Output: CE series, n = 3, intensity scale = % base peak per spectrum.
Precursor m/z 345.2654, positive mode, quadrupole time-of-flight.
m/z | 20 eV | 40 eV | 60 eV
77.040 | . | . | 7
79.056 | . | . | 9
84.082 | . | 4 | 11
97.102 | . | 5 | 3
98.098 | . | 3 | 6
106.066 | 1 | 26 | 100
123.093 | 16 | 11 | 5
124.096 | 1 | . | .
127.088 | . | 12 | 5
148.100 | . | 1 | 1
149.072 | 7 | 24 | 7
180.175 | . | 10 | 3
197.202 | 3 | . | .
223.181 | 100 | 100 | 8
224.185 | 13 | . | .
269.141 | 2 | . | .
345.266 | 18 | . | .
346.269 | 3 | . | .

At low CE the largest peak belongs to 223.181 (C13H23N2O+); by high CE, 106.066 (C7H8N+) is largest.
1. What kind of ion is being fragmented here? [M+H]+
2. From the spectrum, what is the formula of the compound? C20H32N4O
3. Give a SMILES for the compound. Cc1cccnc1CNC(=O)NC1CCN(CC2CCCCC2)CC1
